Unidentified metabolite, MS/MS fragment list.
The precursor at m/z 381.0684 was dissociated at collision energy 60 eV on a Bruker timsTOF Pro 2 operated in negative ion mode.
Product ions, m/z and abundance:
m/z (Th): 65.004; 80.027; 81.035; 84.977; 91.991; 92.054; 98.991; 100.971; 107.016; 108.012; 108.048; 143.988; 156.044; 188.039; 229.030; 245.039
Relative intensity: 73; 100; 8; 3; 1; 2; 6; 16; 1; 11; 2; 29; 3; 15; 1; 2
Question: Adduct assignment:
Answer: [M-H]-
Question: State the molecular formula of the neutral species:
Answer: C17H19ClN2O4S
Question: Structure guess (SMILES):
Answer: Cc1oc(C(=O)NC2CC2c2cccc(Cl)c2)cc1S(=O)(=O)N(C)C
